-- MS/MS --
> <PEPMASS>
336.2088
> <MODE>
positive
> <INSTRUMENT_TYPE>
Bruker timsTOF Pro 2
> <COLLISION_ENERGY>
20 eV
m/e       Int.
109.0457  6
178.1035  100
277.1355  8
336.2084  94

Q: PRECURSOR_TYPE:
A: [M+H]+
Q: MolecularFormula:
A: C18H26FN3O2
Q: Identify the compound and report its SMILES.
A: O=C(NCCC(=O)NC(C)C)C1CCCN1Cc1ccc(F)cc1
Q: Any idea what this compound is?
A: 3-({1-[(4-fluorophenyl)methyl]pyrrolidin-2-yl}formamido)-N-(propan-2-yl)propanamide
